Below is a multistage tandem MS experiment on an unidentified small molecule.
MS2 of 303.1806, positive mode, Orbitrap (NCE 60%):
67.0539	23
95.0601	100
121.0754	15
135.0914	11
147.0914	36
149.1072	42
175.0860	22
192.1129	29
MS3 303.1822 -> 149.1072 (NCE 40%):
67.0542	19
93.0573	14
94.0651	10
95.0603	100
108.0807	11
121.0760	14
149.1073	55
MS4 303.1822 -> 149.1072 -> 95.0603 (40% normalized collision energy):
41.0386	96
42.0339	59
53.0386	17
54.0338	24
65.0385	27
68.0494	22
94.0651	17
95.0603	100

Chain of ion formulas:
C16H23N4O2+ -(C7H10N2O2)-> C9H13N2+ -(C4H6)-> C5H7N2+
Precursor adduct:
[M+H]+
What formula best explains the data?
C16H22N4O2
Candidate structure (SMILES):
c1ccc(CCNC(=O)N2CCCC(c3cc(C)[nH]n3)C2)o1
